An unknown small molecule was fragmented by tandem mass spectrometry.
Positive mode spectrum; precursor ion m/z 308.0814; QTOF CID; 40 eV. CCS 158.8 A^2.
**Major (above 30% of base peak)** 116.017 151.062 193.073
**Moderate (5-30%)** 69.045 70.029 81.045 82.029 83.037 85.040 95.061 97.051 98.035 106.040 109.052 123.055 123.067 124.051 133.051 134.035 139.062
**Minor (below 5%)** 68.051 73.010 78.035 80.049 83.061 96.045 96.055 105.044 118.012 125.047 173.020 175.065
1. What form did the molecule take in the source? [M+H]+
2. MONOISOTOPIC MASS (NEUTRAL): 307.0739
3. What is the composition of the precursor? C12H14N5O3S+
4. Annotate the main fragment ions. 193.073 C8H9N4O2+; 151.062 C6H7N4O+; 116.017 C4H6NOS+
5. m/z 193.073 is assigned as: C8H9N4O2+
6. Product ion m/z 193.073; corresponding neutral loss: C4H5NOS
7. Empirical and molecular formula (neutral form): C12H13N5O3S
8. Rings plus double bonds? 9
9. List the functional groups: thiazole
10. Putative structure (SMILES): Cc1nc(Cc2noc(CCn3c(C)csc3=O)n2)no1
